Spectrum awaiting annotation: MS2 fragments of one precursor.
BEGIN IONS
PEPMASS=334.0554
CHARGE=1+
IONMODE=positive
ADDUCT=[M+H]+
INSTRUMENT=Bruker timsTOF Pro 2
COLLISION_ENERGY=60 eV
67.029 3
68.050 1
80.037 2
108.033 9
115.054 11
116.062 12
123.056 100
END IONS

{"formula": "C15H16BrN3O", "rdbe": "9", "groups": "amide, benzene ring, pyrazole, aryl bromide", "smiles": "c1c(Br)cccc1C1CC1NC(=O)c1cc(CC)n[nH]1"}
